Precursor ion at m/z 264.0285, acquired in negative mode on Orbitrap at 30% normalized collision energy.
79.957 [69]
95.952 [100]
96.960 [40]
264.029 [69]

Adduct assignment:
[M-H]-
Exact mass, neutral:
265.0369
Formula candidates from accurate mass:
C6H6F3N7S (+0.1 ppm), C9H8N5O3P (-2.6 ppm), C10H8ClN5O2 (-3.3 ppm), C7H11N3O6S (-4.1 ppm); 19 CHNOPSFCl formulas within 5 ppm
Predicted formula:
C7H11N3O6S
Class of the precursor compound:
Organic acids and derivatives > Carboxylic acids and derivatives > Amino acids, peptides, and analogues
What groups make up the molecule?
amide; urea; piperidine
Deduced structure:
NC(=O)C1CCC2CN1C(=O)N2OS(=O)(=O)O
Identify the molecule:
Avibactam
